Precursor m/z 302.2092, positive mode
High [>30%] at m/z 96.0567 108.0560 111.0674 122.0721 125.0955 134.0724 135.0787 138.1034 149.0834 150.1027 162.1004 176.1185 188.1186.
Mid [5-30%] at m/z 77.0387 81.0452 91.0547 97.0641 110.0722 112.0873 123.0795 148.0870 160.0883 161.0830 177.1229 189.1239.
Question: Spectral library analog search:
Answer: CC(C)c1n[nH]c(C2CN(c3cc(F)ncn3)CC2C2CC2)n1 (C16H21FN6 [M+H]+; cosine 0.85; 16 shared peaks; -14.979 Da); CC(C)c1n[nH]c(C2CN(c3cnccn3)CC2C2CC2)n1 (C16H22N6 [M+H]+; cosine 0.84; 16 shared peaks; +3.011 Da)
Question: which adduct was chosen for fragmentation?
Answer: [M+H]+
Question: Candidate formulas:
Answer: C17H26F3N (+0.6 ppm), C15H23N7 (+1.4 ppm), C14H27F4NO (-3.2 ppm), C12H27N7S (-9.8 ppm); 9 CHNOPSFCl formulas within 10 ppm
Question: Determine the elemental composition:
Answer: C15H23N7
Question: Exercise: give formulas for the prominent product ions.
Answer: 188.1186 C11H14N3+, 176.1185 C10H14N3+, 111.0674 C4H7N4+
Question: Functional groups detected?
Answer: pyrrolidine
Question: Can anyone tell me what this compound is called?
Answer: 5-[(3R,4R)-4-cyclopropyl-1-(1-methyl-1H-1,2,4-triazol-5-yl)pyrrolidin-3-yl]-3-(propan-2-yl)-1H-1,2,4-triazole
Question: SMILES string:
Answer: CC(C)c1n[nH]c(C2CN(c3ncnn3C)CC2C2CC2)n1
Question: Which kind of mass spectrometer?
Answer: Bruker timsTOF Pro 2
Question: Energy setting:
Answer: 60 eV
Question: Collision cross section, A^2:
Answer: 170.9
